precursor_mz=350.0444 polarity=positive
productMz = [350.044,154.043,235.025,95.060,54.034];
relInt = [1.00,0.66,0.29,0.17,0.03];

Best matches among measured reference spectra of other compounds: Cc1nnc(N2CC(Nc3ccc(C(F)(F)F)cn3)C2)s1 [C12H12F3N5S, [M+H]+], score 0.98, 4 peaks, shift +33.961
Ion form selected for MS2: [M+H]+
Formula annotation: C12H11ClF3N5S
Report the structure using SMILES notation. Cc1nnc(N2CC(Nc3ncc(C(F)(F)F)cc3Cl)C2)s1
MS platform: Orbitrap ID-X
CE: 20% (normalized)
